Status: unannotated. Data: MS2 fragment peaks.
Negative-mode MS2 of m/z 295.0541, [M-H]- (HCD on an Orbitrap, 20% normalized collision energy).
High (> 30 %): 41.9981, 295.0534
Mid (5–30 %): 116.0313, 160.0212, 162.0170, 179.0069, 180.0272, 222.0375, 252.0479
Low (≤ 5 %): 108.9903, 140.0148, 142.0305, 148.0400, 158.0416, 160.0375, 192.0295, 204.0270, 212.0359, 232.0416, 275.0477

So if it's [M-H]-, the molecule itself is 295.0541 + 1.0073 = 296.0614 Da.
We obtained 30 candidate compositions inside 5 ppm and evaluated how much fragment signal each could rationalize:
C6H16ClF2N4O3P -1.0 ppm, 72%
C8H13F5N2O2S -1.4 ppm, 77%
C10H11F3N2O5 -2.1 ppm, 95%
C9H15ClFN4O2P +2.9 ppm, 64%
Selected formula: C10H11F3N2O5 (error -2.1 ppm, RDBE 5).
Candidate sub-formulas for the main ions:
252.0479 C9H9F3NO4-, loss of CHNO
222.0375 C8H7F3NO3-, loss of C2H3NO2
204.0270 C8H5F3NO2-, loss of C2H5NO3
179.0069 C5H2F3N2O2-, loss of C5H8O3
41.9981 CNO-, loss of C9H10F3NO4; cyanate
The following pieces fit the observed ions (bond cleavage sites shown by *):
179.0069 *n1cc(C(F)(F)F)c(=O)[nH]c1=O
To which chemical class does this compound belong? Pyrimidine nucleosides / Pyrimidine 2-deoxyribonucleosides
Top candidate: Trifluridine, C10H11F3N2O5, SMILES O=c1[nH]c(=O)n(C2CC(O)C(CO)O2)cc1C(F)(F)F
